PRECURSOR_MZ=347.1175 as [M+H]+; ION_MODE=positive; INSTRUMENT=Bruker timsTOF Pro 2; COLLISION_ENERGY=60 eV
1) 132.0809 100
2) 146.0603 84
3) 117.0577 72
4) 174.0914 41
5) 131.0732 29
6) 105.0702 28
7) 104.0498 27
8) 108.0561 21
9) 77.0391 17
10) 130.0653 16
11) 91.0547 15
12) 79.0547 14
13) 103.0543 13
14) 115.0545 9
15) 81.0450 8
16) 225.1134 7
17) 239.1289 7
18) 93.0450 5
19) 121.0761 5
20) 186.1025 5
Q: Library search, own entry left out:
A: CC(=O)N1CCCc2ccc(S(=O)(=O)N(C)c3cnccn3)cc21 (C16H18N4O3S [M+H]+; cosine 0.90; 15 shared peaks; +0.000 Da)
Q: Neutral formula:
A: C16H18N4O3S
Q: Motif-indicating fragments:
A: 91.0547 = benzyl/tropylium, 77.0391 = phenyl
Q: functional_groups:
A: amide; sulfonamide; benzene ring
Q: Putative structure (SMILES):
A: CC(=O)N1CCCc2ccc(S(=O)(=O)N(C)c3cccnn3)cc21
